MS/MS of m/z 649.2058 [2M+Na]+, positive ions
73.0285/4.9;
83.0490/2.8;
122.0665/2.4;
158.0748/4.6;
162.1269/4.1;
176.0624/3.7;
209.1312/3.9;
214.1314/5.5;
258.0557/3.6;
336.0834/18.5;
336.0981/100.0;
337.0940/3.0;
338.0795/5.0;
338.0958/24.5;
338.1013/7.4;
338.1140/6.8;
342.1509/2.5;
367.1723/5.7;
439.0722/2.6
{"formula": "C15H20ClNO4", "groups": "amide, alcohol, piperidine, furan, aryl chloride", "smiles": "CCOC1CC(O)C12CCN(C(=O)c1ccoc1Cl)CC2", "name": "7-(2-chlorofuran-3-carbonyl)-3-ethoxy-7-azaspiro[3.5]nonan-1-ol", "instrument": "Bruker timsTOF Pro 2", "collision_energy": "60 eV", "ccs": "257.2"}
